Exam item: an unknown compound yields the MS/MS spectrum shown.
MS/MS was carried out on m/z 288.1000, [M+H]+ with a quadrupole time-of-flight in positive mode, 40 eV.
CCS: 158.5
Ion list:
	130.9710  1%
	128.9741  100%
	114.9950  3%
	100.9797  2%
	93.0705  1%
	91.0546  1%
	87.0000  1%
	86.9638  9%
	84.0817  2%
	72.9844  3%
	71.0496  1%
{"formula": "C13H18ClNO4", "smiles": "COCC1CN(C(=O)c2ccoc2Cl)CC(C)(C)O1"}
